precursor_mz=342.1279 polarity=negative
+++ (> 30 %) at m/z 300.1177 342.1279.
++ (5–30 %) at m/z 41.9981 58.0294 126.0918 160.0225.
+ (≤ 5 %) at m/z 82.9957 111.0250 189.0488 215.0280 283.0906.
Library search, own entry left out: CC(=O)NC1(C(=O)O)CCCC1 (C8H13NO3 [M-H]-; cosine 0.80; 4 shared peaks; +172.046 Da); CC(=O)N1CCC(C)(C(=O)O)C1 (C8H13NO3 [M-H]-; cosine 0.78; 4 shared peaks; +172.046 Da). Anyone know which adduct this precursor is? [M-H]-. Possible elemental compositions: C18H21N3O2S (-0.8 ppm), C10H25N5O4S2 (+1.1 ppm), C9H23FN7O2PS (-1.1 ppm), C13H21F4N3OS (+3.0 ppm); 28 CHNOPSFCl formulas within 5 ppm. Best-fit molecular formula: C18H21N3O2S. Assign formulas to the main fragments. 300.1177 C16H18N3OS-, 160.0225 C9H6NS-, 58.0294 C2H4NO-. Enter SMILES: CC(=O)N1CCC(C(=O)NCc2ccnc(-c3cccs3)c2)CC1. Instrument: Orbitrap ID-X. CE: merged NCE 20/45/60.
